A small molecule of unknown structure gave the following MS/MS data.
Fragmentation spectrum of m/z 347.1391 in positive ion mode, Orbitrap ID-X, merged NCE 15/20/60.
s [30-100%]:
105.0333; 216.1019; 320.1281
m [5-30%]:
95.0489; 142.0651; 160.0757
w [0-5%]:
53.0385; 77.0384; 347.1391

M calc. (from [M+H]+): 347.1391 - 1.0073 = 346.1318 Da
With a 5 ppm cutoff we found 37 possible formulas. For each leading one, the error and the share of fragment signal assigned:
C12H20FN6O3P -0.1 ppm, 100%
C21H18N2O3 +0.2 ppm, 100%
C11H16F2N8O3 +1.4 ppm, 100%
C14H18N8OS -1.7 ppm, 83%
C16H19ClN6O +2.7 ppm, 82%
Tied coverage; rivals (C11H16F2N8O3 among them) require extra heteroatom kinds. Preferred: C21H18N2O3, +0.2 ppm, RDBE 14.
Breaking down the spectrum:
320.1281 C20H18NO3+, loss of hydrogen cyanide (CHN)
216.1019 C13H14NO2+, loss of C8H5NO
160.0757 C10H10NO+, loss of C11H9NO2
142.0651 C10H8N+, loss of C11H11NO3
105.0333 C7H5O+, loss of C14H14N2O2; benzoyl
Fragment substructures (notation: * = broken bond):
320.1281 *C1(CC(=O)OCC)c2ccccc2C=CN1C(=O)c1ccccc1
216.1019 *N1C=Cc2ccccc2C1(*)CC(=O)OCC
105.0333 *C(=O)c1ccccc1
Output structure c1cccc2c1C(C#N)(CC(=O)OCC)N(C(=O)c1ccccc1)C=C2, formula C21H18N2O3.
